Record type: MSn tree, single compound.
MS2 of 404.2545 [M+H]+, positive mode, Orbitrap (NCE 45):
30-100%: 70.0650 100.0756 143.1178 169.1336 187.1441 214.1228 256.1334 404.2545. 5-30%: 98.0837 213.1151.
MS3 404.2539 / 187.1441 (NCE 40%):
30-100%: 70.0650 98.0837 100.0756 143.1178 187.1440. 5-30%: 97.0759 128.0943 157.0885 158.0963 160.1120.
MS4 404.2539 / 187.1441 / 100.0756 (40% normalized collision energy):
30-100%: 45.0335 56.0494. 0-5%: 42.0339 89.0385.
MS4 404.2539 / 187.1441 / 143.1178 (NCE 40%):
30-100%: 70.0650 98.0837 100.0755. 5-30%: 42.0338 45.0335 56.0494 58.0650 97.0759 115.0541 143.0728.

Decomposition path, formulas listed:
C22H34N3O4+, minus C13H15NO2 gives C9H19N2O2+, minus C4H9NO gives C5H10NO+
C22H34N3O4+, minus C13H15NO2 gives C9H19N2O2+, minus C2H4O gives C7H15N2O+
Formula	C22H33N3O4
Smiles	CCn1c(C)c(C(C)=O)c2cc(OCC(O)CN3CCN(CCO)CC3)ccc21
